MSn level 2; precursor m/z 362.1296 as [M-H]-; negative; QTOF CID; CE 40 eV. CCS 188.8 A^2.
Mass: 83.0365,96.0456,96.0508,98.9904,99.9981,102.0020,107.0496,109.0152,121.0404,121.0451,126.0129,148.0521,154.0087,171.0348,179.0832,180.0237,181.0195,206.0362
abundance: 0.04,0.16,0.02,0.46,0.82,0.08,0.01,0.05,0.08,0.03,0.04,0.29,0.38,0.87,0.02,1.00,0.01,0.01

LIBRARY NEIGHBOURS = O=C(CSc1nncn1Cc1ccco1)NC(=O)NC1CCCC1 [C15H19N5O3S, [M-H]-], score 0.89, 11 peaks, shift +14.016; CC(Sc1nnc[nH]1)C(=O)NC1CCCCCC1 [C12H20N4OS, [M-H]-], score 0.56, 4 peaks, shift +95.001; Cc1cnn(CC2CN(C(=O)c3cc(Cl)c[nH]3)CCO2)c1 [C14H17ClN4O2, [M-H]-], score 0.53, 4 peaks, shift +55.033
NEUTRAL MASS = 363.1365
FORMULA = C16H21N5O3S
GROUPS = amide, imide, urea, thioether, furan
SMILES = CC(Sc1nncn1Cc1ccco1)C(=O)NC(=O)NC1CCCC1
